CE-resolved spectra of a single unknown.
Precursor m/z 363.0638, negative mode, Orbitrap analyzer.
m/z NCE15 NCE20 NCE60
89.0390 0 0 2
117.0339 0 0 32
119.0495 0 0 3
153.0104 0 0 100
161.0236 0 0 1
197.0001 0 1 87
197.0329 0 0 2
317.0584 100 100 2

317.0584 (C17H14ClO4-) rules the low-energy spectrum, and 153.0104 (C8H6ClO-) rules the high-energy one.
Adduct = [M+HCOO]-
Fragments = 317.0584 C17H14ClO4-, 197.0001 C9H6ClO3-, 153.0104 C8H6ClO-, 117.0339 C8H5O-
Formula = C17H15ClO4
Smiles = O=C(C=Cc1ccc(Cl)c(O)c1)OCCc1cccc(O)c1
